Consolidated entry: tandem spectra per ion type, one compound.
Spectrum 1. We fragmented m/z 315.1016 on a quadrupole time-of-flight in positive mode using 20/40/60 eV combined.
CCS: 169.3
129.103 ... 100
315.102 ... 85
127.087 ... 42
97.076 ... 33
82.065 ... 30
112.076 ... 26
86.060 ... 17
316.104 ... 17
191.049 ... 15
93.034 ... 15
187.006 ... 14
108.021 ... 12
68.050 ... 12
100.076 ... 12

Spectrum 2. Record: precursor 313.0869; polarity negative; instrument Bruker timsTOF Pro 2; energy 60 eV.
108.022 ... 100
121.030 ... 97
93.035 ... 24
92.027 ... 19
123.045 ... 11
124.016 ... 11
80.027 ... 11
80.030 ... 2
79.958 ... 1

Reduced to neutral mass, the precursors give 314.0943 from 315.1016 as [M+H]+, 314.0942 from 313.0869 as [M-H]-.
Which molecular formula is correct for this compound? C13H18N2O5S
Formula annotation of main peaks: from the [M-H]- precursor, 123.045 C7H7O2-; 121.030 C7H5O2-; 108.022 C6H4O2-; 93.035 C6H5O-; 92.027 C6H4O-
Write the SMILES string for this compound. COc1cccc(O)c1S(=O)(=O)N1CC(NC2COC2)C1
